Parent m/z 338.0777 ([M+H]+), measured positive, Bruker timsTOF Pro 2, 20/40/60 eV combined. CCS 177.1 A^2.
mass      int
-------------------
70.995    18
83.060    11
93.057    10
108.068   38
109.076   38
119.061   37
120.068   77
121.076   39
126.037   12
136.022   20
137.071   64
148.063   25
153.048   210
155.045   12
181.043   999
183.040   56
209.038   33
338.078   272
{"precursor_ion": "C15H14F2N3O2S+", "formula": "C15H13F2N3O2S", "rdbe": "10", "smiles": "O=C(Cc1csc(N2CCCC2=O)n1)Nc1cc(F)ccc1F"}
